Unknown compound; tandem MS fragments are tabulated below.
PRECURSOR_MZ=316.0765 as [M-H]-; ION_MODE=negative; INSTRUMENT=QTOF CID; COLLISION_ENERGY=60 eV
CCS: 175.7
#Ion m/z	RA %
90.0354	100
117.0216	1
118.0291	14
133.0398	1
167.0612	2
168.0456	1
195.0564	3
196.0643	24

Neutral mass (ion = [M-H]-): 316.0765 + 1.0073 = 317.0838 Da.
Mass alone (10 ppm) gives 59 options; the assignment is C15H15N3O3S, error +1.1 ppm, RDBE 10.
The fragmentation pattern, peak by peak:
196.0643 C12H8N2O-, loss of C3H6NO2S
118.0291 C7H4NO-, loss of C8H10N2O2S
90.0354 C6H4N-, loss of C9H10N2O3S
Substructures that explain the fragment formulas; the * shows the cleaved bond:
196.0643 *c1cccc(NC(=O)c2ccccn2)c1
118.0291 *C(=O)Nc1cccc(*)c1
90.0354 *Nc1cccc(*)c1
In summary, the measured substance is O=C(Nc1cccc(S(=O)(=O)NC2CC2)c1)c1ccccn1, of composition C15H15N3O3S.
